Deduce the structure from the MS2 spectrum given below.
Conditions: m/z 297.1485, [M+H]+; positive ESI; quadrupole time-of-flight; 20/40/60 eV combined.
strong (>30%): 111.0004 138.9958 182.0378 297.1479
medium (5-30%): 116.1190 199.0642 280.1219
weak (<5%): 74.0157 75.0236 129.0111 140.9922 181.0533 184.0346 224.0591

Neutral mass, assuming [M+H]+: 297.1485 - 1.0073 = 296.1412 Da.
Accurate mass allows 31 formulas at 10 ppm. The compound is C14H21ClN4O (+2.8 ppm, 6 rings plus double bonds).
Working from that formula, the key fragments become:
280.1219 C14H19ClN3O+, loss of ammonia (H3N)
182.0378 C9H9ClNO+, loss of C5H13N3
138.9958 C7H4ClO+, loss of C7H18N4
116.1190 C5H14N3+, loss of C9H8ClNO
111.0004 C6H4Cl+, loss of C8H18N4O
Our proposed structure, CC(C)CNC(N)=NCCNC(=O)c1ccc(Cl)cc1, matches the formula C14H21ClN4O.
